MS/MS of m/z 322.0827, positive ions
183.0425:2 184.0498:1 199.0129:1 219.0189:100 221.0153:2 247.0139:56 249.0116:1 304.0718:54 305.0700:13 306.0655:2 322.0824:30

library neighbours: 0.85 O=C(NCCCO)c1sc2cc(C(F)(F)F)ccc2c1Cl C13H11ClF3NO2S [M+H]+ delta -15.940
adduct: [M+H]+
formula: C14H15ClF3NO2
rdbe: 6
groups: amide; alcohol; benzene ring; trifluoromethyl; aryl chloride
smiles: CC(O)CNC(=O)C1(c2cc(C(F)(F)F)ccc2Cl)CC1
name: 1-[2-chloro-5-(trifluoromethyl)phenyl]-N-[(2R)-2-hydroxypropyl]cyclopropane-1-carboxamide
instrument: Bruker timsTOF Pro 2
collision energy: 20 eV
